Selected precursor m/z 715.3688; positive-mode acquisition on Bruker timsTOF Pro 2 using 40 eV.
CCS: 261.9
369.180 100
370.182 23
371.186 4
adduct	[2M+Na]+
formula	C19H26N2O4
